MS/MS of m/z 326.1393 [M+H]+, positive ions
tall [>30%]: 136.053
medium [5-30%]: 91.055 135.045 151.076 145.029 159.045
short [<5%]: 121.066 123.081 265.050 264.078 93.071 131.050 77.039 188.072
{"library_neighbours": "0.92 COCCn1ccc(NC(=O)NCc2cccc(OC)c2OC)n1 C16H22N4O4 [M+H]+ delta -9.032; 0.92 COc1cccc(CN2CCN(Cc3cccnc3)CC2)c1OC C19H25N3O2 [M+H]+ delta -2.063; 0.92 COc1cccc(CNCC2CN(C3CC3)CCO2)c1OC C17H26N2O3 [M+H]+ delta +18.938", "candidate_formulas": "C19H19NO4 (+1.9 ppm), C11H24ClN5O2S (-5.8 ppm), C12H16FN7O3 (+6.6 ppm); 44 CHNOPSFCl formulas within 10 ppm", "formula": "C19H19NO4", "fragments": "159.045 C10H7O2+, 151.076 C9H11O2+, 145.029 C9H5O2+, 136.053 C8H8O2+, 135.045 C8H7O2+, 91.055 C7H7+", "rdbe": "11", "smiles": "c1ccc(CN(C)C(=O)c2cc3ccccc3o2)c(OC)c1OC", "instrument": "Bruker timsTOF Pro 2", "collision_energy": "40 eV", "ccs": "176.1"}
